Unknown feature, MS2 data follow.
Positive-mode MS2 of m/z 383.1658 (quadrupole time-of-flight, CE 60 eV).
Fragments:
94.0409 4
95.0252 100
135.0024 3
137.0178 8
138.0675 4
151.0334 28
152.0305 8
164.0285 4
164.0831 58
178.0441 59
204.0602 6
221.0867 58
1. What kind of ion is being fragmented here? [M+H]+
2. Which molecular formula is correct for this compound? C19H22N6OS
3. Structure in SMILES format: O=C(c1ccnn1C1CCCC1)N1CCN(c2ncnc3ccsc23)CC1
